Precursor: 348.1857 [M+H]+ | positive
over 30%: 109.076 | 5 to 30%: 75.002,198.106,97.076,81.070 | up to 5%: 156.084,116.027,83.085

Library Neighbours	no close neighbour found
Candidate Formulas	C17H25N5OS (+1.3 ppm), C13H25N5O6 (-5.9 ppm), C14H21N9O2 (-9.8 ppm); 36 CHNOPSFCl formulas within 10 ppm
Formula	C17H25N5OS
Groups	amide, pyrazole
Smiles	Cc1c(CCC(=O)Nc2nnc(CC3CCCCC3)s2)cnn1C
Instrument	Bruker timsTOF Pro 2
Collision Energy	60 eV
Ccs	197.4
